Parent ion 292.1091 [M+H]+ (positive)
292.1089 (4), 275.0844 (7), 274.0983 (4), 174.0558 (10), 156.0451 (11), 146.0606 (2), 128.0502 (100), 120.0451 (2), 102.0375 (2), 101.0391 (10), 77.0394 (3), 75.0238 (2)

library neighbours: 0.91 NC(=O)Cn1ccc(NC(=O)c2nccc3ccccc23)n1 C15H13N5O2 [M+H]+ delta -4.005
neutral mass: 291.1008
candidate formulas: C9H17F4N3OS (-3.5 ppm), C17H13N3O2 (+3.6 ppm), C11H21ClF3NS (-5.9 ppm); 35 CHNOPSFCl formulas within 10 ppm
formula: C17H13N3O2
precursor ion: C17H14N3O2+
fragments: 275.0844 C17H11N2O2+; 156.0451 C10H6NO+; 128.0502 C9H6N+
neutral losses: H3N (ammonia) to 275.0844
groups: amide, benzene ring, pyridine
smiles: NC(=O)c1cccc(NC(=O)c2nccc3ccccc23)c1
name: N-(3-carbamoylphenyl)isoquinoline-1-carboxamide
instrument: Bruker timsTOF Pro 2
collision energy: stepped 20/40/60 eV
ccs: 165.9
